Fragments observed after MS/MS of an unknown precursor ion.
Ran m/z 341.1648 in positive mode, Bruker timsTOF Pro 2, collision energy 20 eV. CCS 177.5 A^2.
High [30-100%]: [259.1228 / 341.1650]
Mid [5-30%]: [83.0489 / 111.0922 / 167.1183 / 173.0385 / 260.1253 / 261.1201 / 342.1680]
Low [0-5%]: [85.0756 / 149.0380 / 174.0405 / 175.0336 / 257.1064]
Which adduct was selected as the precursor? [M+H]+. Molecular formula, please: C15H24N4O3S. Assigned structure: O=S(=O)(c1c(C)nn(C)c1C)N1CCN(C(=O)C2CCC2)CC1.
